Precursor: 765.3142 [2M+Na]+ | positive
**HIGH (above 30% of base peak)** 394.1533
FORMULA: C23H21N3O2
PRECURSOR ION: C46H42N6NaO4+
INSTRUMENT: Bruker timsTOF Pro 2
COLLISION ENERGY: 40 eV
CCS: 277.4
